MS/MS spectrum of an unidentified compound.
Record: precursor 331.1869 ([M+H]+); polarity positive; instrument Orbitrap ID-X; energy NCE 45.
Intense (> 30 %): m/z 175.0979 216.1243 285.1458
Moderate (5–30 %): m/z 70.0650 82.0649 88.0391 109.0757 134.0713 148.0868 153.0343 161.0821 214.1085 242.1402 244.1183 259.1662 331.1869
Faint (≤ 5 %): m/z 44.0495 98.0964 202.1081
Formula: C16H22N6O2
Smiles: CC(=O)Nc1cnn(C2CCN(C(=O)c3c(C)nn(C)c3C)C2)c1
